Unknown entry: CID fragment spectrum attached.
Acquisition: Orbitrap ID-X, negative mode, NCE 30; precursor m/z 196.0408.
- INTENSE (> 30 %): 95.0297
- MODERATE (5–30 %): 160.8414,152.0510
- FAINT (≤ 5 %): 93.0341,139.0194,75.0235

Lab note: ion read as [M-H]-, so M = 196.0408 + 1.0073 = 197.0481 Da.
Formula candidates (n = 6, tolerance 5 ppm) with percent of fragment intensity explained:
C4H9ClFN5O +0.6 ppm, 9%
C5H7N7S -1.5 ppm, 0%
C12H7NO2 +2.0 ppm, 19%
C7H10F3NS -2.7 ppm, 69%
C9H8FNO3 -3.8 ppm, 88%
m/z 152.0510 unexplained by C7H10F3NS; explained by C9H8FNO3 as C8H7FNO-.
Note: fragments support C9H8FNO3 best. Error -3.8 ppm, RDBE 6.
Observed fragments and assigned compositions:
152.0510 C8H7FNO-, loss of carbon dioxide (CO2)
95.0297 C6H4F-, loss of C3H3NO3
75.0235 C6H3-, loss of C3H4FNO3
Substructure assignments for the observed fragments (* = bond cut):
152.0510 *CNC(=O)c1cccc(F)c1
95.0297 *c1cccc(F)c1
75.0235 *c1cccc(*)c1
It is (3-Fluoro-benzoylamino)-acetic acid, C9H8FNO3; SMILES string O=C(O)CNC(=O)c1cccc(F)c1.
